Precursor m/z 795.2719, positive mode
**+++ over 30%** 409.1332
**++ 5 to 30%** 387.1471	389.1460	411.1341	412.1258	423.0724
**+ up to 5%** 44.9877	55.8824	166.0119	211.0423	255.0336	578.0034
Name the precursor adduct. [2M+Na]+
Predicted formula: C21H23ClN2O3
Which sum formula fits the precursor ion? C42H46Cl2N4NaO6+
Instrument: Bruker timsTOF Pro 2
Which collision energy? 40 eV
CCS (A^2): 265.1
